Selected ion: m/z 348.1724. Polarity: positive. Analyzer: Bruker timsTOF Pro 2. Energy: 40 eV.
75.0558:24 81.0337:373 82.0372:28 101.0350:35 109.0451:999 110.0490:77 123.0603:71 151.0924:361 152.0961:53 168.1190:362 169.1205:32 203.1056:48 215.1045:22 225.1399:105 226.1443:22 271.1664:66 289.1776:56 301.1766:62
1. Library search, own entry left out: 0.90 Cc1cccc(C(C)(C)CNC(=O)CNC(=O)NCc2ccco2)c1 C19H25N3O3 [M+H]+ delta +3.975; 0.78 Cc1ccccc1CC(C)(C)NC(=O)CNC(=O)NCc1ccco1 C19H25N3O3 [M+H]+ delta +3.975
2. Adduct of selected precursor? [M+H]+
3. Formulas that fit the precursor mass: C11H28ClFN5O2P (-0.6 ppm), C18H22FN3O3 (+1.7 ppm), C13H23ClFN7O (+4.2 ppm), C10H27ClFN7OS (-5.5 ppm); 52 CHNOPSFCl formulas within 10 ppm
4. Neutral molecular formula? C18H22FN3O3
5. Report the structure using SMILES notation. c1cccc(C(C)(C)CNC(=O)CNC(=O)NCc2ccco2)c1F
